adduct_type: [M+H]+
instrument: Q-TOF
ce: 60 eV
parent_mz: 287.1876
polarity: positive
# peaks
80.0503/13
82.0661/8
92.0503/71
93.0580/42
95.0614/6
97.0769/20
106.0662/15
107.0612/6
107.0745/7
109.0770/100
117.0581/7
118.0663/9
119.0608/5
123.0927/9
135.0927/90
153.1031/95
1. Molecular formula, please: C16H22N4O
2. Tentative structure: Cc1cc(C)n(CC2CN(Cc3ccccn3)CCO2)n1
